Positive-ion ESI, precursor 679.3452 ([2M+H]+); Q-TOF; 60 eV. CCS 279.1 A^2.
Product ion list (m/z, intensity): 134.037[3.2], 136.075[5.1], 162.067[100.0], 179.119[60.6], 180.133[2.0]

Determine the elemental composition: C18H21N5O2
Best-matching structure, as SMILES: c1cc(O)ccc1N1CCN(C(=O)Nc2cnc(C3CC3)nc2)CC1
